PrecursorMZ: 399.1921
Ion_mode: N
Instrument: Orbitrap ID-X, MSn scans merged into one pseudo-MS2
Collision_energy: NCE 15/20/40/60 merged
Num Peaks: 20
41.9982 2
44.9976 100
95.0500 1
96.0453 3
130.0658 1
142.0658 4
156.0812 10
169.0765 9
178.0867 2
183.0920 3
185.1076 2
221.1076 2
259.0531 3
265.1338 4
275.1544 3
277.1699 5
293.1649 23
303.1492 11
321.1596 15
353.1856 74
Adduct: [M+HCOO]-
Neutral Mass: 354.1943
Candidate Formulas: C16H27ClN6O (+1.2 ppm), C21H26N2O3 (-1.3 ppm), C14H26N8OS (-3.2 ppm), C18H27FN2O4 (-4.5 ppm); 21 CHNOPSFCl formulas within 5 ppm
Formula: C21H26N2O3
Fragments: 353.1856 C21H25N2O3-, 321.1596 C20H21N2O2-, 303.1492 C20H19N2O-, 293.1649 C19H21N2O-, 277.1699 C19H21N2-, 169.0765 C11H9N2-, 156.0812 C11H10N-, 44.9976 CHO2-
Np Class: Alkaloids / Tryptophan alkaloids
Groups: ester, alcohol, methoxy, tertiary amine, benzene ring, indole, piperidine
Smiles: COC(=O)C1C(O)CCC2CN3CCc4c([nH]c5ccccc45)C3CC21
